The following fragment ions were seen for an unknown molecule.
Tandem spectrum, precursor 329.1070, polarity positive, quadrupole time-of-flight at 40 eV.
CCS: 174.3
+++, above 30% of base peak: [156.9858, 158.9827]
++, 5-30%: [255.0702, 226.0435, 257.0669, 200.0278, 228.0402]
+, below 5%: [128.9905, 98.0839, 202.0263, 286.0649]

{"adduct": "[M+H]+", "formula": "C15H18ClFN2O3", "groups": "ester, amide, methoxy, tertiary amine, benzene ring, piperazine, aryl fluoride", "smiles": "c1(Cl)cccc(F)c1C(=O)N1CCN(CCC(=O)OC)CC1"}
